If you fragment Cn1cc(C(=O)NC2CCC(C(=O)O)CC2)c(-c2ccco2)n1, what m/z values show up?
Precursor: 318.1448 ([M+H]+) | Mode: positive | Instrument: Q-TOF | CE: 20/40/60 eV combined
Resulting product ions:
175.051	999	C9H7N2O2+
318.145	455	C16H20N3O4+
81.070	136	C6H9+
147.056	101	C8H7N2O+
192.077	94	C9H10N3O2+
119.061	60	C7H7N2+
79.054	44	C6H7+
134.024	29
106.029	22
149.070	20	C8H9N2O+
